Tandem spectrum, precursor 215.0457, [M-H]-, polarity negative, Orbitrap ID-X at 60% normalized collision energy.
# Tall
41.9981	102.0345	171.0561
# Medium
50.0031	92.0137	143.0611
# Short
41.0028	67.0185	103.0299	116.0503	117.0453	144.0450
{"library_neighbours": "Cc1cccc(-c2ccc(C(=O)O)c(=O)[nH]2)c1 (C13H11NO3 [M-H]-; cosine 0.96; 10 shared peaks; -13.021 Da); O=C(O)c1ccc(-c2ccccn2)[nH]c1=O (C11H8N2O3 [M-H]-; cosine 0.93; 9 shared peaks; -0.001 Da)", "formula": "C11H8N2O3", "fragments": "171.0561 C10H7N2O-; 143.0611 C9H7N2-; 41.9981 CNO-", "smiles": "c1ncccc1-c1ccc(C(=O)O)c(=O)[nH]1"}
